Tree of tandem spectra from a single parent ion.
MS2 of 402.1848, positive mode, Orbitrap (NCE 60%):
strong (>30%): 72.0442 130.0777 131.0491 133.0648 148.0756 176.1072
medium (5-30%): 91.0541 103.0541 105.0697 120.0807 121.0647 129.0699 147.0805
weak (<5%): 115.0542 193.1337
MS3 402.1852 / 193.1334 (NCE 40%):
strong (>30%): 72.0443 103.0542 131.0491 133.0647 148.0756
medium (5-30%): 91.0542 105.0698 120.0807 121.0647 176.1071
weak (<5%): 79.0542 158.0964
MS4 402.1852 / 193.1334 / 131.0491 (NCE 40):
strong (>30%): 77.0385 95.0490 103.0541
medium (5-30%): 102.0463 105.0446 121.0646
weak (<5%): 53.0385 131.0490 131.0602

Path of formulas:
C21H28N3O3S+, minus C10H11NO2S gives C11H17N2O+, minus C2H10N2 gives C9H7O+
- Give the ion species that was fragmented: [M+H]+
- Elemental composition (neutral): C21H27N3O3S
- Resolved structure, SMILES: CN(C)C(=O)c1cccc(CCNC2CCCc3ccc(S(N)(=O)=O)cc32)c1
